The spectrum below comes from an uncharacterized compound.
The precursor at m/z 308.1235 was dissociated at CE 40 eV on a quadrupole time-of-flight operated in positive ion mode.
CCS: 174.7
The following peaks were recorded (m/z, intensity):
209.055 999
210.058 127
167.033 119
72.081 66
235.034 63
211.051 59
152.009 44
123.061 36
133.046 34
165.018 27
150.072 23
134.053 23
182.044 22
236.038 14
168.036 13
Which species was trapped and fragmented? [M+H]+. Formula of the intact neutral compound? C15H18FN3OS. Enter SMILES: Cc1sc(NC(=O)C(N)C(C)C)nc1-c1ccc(F)cc1.
